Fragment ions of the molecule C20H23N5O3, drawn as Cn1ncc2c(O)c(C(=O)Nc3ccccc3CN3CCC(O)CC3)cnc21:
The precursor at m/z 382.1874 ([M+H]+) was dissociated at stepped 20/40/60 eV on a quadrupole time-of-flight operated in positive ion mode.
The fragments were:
# Major [> 30 %]
281.104	382.189	132.046	176.046
# Moderate [5–30 %]
162.067	106.066	207.150	237.114
